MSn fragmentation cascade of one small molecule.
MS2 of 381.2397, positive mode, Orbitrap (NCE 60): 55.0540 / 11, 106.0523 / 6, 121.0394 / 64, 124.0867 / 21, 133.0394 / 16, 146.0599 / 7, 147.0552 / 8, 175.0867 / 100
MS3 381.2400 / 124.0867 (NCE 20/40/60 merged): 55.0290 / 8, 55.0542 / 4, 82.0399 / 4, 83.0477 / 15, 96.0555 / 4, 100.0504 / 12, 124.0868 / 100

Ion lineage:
C21H29N6O+, minus C15H19N3O gives C6H10N3+
Adduct	[M+H]+
Formula	C21H28N6O
Smiles	O=C(c1ccc(NCC2CC2)nc1)N1CCCCC1c1nnc2n1CCCC2
